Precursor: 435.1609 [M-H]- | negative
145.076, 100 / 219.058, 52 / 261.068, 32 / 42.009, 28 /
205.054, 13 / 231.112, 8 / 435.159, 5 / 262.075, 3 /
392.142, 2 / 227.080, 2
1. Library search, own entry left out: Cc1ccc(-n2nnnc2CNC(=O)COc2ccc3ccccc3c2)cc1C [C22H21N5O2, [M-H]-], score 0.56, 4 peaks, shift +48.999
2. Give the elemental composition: C22H24N6O2S
3. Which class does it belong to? Tetrazoles
4. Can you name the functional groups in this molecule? amide; methoxy; thioether; benzene ring; indole
5. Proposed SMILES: CCc1ccccc1-n1nnnc1SCC(=O)NCCc1c[nH]c2cc(OC)ccc12
6. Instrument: Orbitrap ID-X
7. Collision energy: NCE 15%
